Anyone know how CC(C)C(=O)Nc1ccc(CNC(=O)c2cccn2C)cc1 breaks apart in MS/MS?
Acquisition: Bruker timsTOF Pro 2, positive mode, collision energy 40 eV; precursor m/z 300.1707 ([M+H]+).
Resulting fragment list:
- over 30%: 106.0655
- 5 to 30%: 108.0450, 164.1078
- up to 5%: 94.0658, 176.1076
